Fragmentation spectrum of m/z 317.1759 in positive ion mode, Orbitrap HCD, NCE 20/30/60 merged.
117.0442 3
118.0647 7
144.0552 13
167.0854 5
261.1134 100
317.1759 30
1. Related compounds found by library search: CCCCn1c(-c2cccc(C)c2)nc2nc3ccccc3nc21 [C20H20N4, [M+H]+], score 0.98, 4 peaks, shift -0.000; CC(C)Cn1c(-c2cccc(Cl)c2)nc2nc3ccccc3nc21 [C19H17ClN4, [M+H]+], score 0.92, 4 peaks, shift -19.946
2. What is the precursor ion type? [M+H]+
3. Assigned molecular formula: C20H20N4
4. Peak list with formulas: 261.1134 C16H13N4+
5. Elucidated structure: CCC(C)n1c(-c2ccc(C)cc2)nc2nc3ccccc3nc21
